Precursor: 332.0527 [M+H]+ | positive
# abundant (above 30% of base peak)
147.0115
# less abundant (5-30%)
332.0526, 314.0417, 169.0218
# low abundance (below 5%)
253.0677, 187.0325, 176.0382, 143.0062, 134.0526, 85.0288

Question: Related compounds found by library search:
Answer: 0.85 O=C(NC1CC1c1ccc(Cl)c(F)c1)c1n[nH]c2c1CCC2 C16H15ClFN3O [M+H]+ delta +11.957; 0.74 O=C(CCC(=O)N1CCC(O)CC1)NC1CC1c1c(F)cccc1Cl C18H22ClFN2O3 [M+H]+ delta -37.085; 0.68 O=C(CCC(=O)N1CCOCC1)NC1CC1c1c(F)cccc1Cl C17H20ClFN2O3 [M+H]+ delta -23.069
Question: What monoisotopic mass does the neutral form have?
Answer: 331.0445
Question: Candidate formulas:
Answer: C13H14ClNO7 (-1.4 ppm), C14H15ClFNO3S (+2.7 ppm), C7H9F4N7O2S (-6.1 ppm), C8H15F5NO3PS (+7.2 ppm); 89 CHNOPSFCl formulas within 10 ppm
Question: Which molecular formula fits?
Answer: C14H15ClFNO3S
Question: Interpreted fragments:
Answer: 314.0417 C14H14ClFNO2S+, 169.0218 C9H7ClF+, 147.0115 C5H7O3S+, 143.0062 C7H5ClF+
Question: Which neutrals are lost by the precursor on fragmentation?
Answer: H2O (water) to 314.0417
Question: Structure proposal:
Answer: CS(=O)(=O)C1(C(=O)NC2CC2c2c(F)cccc2Cl)CC1
Question: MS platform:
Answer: Bruker timsTOF Pro 2
Question: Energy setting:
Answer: 20 eV
Question: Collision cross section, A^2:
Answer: 171.3
